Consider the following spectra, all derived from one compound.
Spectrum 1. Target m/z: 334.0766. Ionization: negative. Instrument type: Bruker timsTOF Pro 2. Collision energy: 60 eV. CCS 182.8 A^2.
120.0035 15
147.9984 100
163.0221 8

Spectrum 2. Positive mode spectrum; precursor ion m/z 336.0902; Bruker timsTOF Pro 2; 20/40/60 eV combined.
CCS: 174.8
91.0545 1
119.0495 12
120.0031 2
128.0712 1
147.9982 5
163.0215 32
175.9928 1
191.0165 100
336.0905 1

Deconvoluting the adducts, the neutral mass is 335.0839 from 334.0766 as [M-H]-; 335.0829 from 336.0902 as [M+H]+.
Molecular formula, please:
C16H17NO5S
Interpreted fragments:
from the [M-H]- precursor, 163.0221 C9H7OS-; 147.9984 C8H4OS-; 120.0035 C7H4S-
Top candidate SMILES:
COc1ccc2cc(C(=O)N3CCOCC3CC(=O)O)sc2c1
